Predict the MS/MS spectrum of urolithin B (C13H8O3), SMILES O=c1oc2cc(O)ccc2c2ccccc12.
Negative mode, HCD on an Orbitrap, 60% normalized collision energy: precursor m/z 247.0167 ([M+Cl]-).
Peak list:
│ Mass │ Relative │
│ 139.0551 │ 16 │
│ 167.0499 │ 37 │
│ 211.0396 │ 100 │
